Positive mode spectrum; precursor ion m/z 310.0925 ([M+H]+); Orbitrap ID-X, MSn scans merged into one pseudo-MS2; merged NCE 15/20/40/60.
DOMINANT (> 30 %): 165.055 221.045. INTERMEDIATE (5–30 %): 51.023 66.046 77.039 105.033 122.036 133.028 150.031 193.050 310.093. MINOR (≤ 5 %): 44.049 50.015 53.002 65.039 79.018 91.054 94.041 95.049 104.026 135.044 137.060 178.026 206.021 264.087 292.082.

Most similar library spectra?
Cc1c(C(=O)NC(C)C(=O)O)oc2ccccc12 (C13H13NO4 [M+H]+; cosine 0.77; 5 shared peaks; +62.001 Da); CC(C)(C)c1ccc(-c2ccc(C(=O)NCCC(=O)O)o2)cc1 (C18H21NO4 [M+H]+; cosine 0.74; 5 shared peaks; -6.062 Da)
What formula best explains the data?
C14H15NO7
Peak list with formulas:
221.045 C11H9O5+; 165.055 C9H9O3+; 77.039 C6H5+
Which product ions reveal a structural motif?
77.039 = phenyl
What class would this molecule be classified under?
1-benzopyrans
SMILES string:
COc1c(O)c(C)cc2oc(NC(C)C(=O)O)c(O)c(=O)c12
